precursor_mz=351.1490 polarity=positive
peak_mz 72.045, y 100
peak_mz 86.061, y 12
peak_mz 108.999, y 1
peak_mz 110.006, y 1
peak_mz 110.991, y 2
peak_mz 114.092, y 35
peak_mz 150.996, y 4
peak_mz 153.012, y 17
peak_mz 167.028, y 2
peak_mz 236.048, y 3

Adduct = [M+H]+
Formula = C16H22N4O3S
Groups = urea; morpholine; thiophene
Smiles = C(=O)(N(CC)C(C)C)N1CCOCC1c1nnc(-c2cccs2)o1
Instrument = Bruker timsTOF Pro 2
Collision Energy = 40 eV
Ccs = 182.8
